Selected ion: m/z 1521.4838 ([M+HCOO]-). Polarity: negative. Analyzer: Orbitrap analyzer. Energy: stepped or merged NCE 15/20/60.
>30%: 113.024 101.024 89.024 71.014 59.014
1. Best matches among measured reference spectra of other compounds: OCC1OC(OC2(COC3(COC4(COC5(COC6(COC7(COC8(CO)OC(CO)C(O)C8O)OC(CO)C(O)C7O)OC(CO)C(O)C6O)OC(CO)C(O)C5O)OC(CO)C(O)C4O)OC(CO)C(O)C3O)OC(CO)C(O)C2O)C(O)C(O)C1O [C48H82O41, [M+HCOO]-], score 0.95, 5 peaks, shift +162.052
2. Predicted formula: C54H92O46
3. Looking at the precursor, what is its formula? C55H93O48-
4. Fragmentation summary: 101.024 C4H5O3-; 89.024 C3H5O3-; 71.014 C3H3O2-
5. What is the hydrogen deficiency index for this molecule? 9
6. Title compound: Fructo-oligosaccharide DP9/GF8
7. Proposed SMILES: OCC1OC(OC2(COC3(COC4(COC5(COC6(COC7(COC8(COC9(CO)OC(CO)C(O)C9O)OC(CO)C(O)C8O)OC(CO)C(O)C7O)OC(CO)C(O)C6O)OC(CO)C(O)C5O)OC(CO)C(O)C4O)OC(CO)C(O)C3O)OC(CO)C(O)C2O)C(O)C(O)C1O
